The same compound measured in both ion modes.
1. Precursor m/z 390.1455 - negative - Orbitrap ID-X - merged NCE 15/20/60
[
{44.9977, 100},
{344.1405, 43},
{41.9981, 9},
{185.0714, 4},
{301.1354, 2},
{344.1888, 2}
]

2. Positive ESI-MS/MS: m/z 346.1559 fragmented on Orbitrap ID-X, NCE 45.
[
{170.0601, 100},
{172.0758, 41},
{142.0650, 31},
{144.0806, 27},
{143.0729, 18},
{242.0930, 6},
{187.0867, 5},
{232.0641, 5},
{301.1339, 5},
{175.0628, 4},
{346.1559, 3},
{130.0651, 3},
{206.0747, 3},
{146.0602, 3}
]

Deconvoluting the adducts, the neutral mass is 345.1473 from 390.1455 as [M+HCOO]-, 345.1486 from 346.1559 as [M+H]+.
Molecular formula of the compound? C21H19N3O2. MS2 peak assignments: from the [M+H]+ precursor, 172.0758 C11H10NO+, 170.0601 C11H8NO+, 144.0806 C10H10N+, 143.0729 C10H9N+, 142.0650 C10H8N+. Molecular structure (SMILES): Cc1ccnc2ccc(C(=O)N3Cc4ccccc4CC3C(N)=O)cc12.
